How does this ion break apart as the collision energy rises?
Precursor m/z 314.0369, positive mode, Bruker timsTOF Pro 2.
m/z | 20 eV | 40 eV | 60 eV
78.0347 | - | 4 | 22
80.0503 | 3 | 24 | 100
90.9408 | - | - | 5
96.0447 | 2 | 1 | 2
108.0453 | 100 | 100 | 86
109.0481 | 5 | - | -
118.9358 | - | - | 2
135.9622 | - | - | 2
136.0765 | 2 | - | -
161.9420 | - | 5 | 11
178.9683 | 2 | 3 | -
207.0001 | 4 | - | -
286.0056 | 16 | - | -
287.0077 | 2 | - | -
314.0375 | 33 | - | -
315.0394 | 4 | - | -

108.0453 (C6H6NO+) dominates at low energy and 80.0503 (C5H6N+) at high energy.
1. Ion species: [M+H]+
2. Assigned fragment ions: 286.0056 C10H9ClN3O3S+, 161.9420 C4HClNO2S+, 108.0453 C6H6NO+, 80.0503 C5H6N+, 78.0347 C5H4N+
3. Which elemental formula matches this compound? C12H12ClN3O3S
4. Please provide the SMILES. CCOc1ncccc1CNC(=O)c1snc(O)c1Cl
